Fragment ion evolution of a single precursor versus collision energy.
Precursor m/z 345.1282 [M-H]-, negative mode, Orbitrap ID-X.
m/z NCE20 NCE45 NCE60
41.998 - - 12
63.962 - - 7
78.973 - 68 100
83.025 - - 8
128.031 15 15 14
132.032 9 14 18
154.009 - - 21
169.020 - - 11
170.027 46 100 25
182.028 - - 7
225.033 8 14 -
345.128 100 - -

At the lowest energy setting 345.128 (C18H21N2O3S-) is the base peak; at the highest, 78.973 (HNO2S-) is.
{"fragments": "225.033 C9H9N2O3S-; 170.027 C7H8NO2S-; 169.020 C7H7NO2S-; 154.009 C7H6O2S-; 78.973 HNO2S-; 41.998 CNO-", "formula": "C18H22N2O3S", "smiles": "CCC(C(=O)NCCc1ccc(S(N)(=O)=O)cc1)c1ccccc1", "name": "2-phenyl-N-[2-(4-sulfamoylphenyl)ethyl]butanamide"}
